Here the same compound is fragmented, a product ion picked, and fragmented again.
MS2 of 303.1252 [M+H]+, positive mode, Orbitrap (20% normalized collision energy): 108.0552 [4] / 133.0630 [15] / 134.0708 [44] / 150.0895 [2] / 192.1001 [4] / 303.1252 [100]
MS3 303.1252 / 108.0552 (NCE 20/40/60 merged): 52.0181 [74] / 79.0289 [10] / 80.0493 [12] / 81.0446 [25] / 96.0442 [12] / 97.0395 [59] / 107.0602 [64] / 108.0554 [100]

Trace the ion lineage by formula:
C15H16FN4O2+, minus C10H10FNO2 gives C5H6N3+
Question: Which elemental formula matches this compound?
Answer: C15H15FN4O2
Question: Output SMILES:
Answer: C1C(NC(=O)COc2ccc(F)cc2)CN1c1cnccn1
